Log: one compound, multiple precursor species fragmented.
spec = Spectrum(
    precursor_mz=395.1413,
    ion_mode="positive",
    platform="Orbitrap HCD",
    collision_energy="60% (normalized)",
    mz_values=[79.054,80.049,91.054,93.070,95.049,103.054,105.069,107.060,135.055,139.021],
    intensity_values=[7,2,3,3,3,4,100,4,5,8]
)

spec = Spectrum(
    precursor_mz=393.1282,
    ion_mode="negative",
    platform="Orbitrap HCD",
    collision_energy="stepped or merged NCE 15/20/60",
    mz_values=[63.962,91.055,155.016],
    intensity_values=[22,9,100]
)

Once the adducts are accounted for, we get 394.1340 from 395.1413 as [M+H]+; 394.1355 from 393.1282 as [M-H]-.
{"formula": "C22H22N2O3S", "fragments": "from the [M+H]+ precursor, 139.021 C7H7OS+, 135.055 C7H7N2O+, 105.069 C8H9+, 103.054 C8H7+, 79.054 C6H7+", "smiles": "Cc1ccc(COc2cccc(C=NNS(=O)(=O)c3ccc(C)cc3)c2)cc1"}
